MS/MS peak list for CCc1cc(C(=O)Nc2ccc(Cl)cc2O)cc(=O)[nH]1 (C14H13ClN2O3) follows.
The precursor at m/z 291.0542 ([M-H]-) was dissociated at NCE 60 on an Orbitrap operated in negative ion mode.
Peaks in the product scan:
41.9981 5 CNO-
76.0188 8 C5H2N-
94.0657 12 C6H8N-
122.0607 10 C7H8NO-
132.0085 46 C7H2NO2-
142.0059 4 C6H5ClNO-
147.0562 7 C8H7N2O-
151.9903 10 C7H3ClNO-
167.9852 100 C7H3ClNO2-
273.0431 5 C14H10ClN2O2-
